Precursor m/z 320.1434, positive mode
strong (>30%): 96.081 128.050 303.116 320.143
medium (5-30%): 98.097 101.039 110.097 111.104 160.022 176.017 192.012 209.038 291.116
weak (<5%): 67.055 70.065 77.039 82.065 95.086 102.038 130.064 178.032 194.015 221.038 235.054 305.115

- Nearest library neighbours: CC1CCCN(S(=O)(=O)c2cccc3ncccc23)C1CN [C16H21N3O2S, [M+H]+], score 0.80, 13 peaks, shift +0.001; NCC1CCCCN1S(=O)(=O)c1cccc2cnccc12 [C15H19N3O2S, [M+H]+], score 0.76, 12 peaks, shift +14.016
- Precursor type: [M+H]+
- Which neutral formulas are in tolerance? C16H21N3O2S (+2.1 ppm), C13H19F2N3O4 (+5.5 ppm), C13H25N3O2S2 (-8.4 ppm), C13H22F5NS (-10.0 ppm); 43 CHNOPSFCl formulas within 10 ppm
- Top-ranked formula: C16H21N3O2S
- Which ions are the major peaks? 303.116 C16H19N2O2S+; 291.116 C15H19N2O2S+; 192.012 C9H6NO2S+; 128.050 C9H6N+; 111.104 C7H13N+; 110.097 C7H12N+; 98.097 C6H12N+; 96.081 C6H10N+
- Which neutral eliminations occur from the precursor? H3N (ammonia) to 303.116
- Diagnostic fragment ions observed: 77.039 = phenyl
- Any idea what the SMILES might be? c1(S(=O)(=O)N2CCCC(C)C2CN)cccc2cccnc12
- Compound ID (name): 1-[3-methyl-1-(quinoline-8-sulfonyl)piperidin-2-yl]methanamine
- Which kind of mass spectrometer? Bruker timsTOF Pro 2
- Collision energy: stepped 20/40/60 eV
- Collision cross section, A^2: 168.0
